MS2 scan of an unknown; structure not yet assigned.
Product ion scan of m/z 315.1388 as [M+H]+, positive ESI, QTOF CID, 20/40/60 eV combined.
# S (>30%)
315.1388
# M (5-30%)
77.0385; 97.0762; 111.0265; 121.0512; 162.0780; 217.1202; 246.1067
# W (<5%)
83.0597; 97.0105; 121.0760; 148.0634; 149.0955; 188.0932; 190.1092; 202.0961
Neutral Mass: 314.1314
Precursor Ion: C15H19N6S+
Fragments: 217.1202 C10H13N6+, 202.0961 C9H10N6+, 188.0932 C9H10N5+, 162.0780 C7H8N5+, 148.0634 C6H6N5+, 121.0512 C5H5N4+, 111.0265 C6H7S+, 97.0762 C5H9N2+
Formula: C15H18N6S
Rdbe: 10
Groups: tertiary amine; piperazine; thiophene
Smiles: c1csc(CCN2CCN(c3ccc4nncn4n3)CC2)c1
Name: 1-[2-(thiophen-2-yl)ethyl]-4-{[1,2,4]triazolo[4,3-b]pyridazin-6-yl}piperazine
